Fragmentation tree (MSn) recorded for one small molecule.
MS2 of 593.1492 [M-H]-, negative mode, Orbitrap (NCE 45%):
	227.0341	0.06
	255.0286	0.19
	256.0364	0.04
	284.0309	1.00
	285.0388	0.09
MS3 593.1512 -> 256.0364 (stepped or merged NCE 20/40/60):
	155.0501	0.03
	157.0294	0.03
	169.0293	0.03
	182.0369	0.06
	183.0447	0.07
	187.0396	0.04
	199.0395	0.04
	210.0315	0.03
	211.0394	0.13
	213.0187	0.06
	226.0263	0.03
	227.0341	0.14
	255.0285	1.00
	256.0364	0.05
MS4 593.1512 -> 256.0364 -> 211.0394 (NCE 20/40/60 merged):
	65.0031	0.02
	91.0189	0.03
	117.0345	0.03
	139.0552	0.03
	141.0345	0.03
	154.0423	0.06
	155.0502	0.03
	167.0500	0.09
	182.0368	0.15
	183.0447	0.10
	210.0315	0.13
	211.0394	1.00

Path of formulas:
C27H29O15- -(C13H21O10)-> C14H8O5- -(CHO2)-> C13H7O3-
Formula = C27H30O15
Np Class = Shikimates and Phenylpropanoids / Flavonoids
Smiles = c1(O)c(-c2ccc(O)cc2)oc2cc(OC3OC(CO)C(O)C(O)C3OC3OC(C)C(O)C(O)C3O)cc(O)c2c1=O
Name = kaempferol-7-O-hexosyl(1-2)deoxyhexoside
Reported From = Camellia sinensis
